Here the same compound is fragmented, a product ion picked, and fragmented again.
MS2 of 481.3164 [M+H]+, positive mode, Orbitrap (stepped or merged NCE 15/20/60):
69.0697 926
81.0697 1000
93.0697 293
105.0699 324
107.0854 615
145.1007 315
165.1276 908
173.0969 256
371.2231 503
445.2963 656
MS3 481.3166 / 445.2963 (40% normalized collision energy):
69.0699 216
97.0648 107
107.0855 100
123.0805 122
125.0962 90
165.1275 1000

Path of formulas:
C27H45O7+, minus H4O2 gives C27H41O5+
{"formula": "C27H44O7", "class": "Lipids and lipid-like molecules > Steroids and steroid derivatives > Bile acids, alcohols and derivatives", "np_class": "Terpenoids / Steroids / Ecdysteroids", "name": "20-HYDROXYECDYSONE", "smiles": "CC(C)(O)CCC(O)C(C)(O)C1CCC2(O)C3=CC(=O)C4CC(O)C(O)CC4(C)C3CCC12C"}
